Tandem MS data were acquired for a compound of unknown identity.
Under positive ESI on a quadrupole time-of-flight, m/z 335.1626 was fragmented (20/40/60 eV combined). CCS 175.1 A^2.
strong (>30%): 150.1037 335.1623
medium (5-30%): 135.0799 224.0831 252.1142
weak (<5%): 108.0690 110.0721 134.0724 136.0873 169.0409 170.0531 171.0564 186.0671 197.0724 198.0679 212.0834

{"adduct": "[M+H]+", "formula": "C18H18N6O", "smiles": "C1CCN(c2ncnc3c2oc2ccccc23)CC1c1nncn1C"}
